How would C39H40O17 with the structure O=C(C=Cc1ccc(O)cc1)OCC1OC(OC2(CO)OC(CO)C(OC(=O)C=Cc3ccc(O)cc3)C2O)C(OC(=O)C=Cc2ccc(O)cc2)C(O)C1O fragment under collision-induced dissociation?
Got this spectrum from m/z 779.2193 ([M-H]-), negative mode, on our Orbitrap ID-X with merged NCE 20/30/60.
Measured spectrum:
strong (>30%): 117.0345 [C8H5O-] 119.0501 [C8H7O-] 145.0294 [C9H5O2-]
medium (5-30%): 163.0400 [C9H7O3-] 187.0398 [C11H7O3-] 469.1356 [C21H25O12-]
weak (<5%): 265.0710 [C13H13O6-] 307.0815 [C15H15O7-]
